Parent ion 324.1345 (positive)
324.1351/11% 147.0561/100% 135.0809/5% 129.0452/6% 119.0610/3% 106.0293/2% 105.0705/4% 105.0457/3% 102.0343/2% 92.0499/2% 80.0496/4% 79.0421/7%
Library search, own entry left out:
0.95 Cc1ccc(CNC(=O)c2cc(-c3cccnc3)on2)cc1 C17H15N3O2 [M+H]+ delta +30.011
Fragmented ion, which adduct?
[M+H]+
Possible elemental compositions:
C18H17N3O3 (+0.7 ppm), C11H17N9OS (-1.4 ppm), C12H23Cl2N5O (-2.3 ppm), C18H17F4N (-7.7 ppm); 44 CHNOPSFCl formulas within 10 ppm
Elemental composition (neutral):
C18H17N3O3
Parent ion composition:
C18H18N3O3+
Which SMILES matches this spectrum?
COc1ccccc1C(C)NC(=O)c1cc(-c2cccnc2)on1
Known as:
N-[1-(2-methoxyphenyl)ethyl]-5-(pyridin-3-yl)-1,2-oxazole-3-carboxamide
Which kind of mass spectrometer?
Bruker timsTOF Pro 2
Collision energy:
stepped 20/40/60 eV
Collision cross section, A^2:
191.8
